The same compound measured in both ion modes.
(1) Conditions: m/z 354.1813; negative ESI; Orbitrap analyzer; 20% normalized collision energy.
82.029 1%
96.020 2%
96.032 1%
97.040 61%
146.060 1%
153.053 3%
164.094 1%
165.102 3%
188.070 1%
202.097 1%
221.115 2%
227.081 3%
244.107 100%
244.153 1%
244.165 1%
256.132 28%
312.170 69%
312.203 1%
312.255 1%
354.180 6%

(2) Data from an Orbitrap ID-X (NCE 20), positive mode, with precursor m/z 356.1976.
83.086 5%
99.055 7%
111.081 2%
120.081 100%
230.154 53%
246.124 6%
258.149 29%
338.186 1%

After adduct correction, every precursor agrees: 355.1886 from 354.1813 as [M-H]-; 355.1903 from 356.1976 as [M+H]+.
1. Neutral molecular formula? C20H25N3O3
2. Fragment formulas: from the [M+H]+ precursor, 258.149 C16H20NO2+, 246.124 C13H16N3O2+, 230.154 C15H20NO+, 120.081 C8H10N+, 99.055 C4H7N2O+
3. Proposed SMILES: Cc1cc(NC(=O)C(Cc2ccccc2)NC(=O)C2CCCCC2)no1
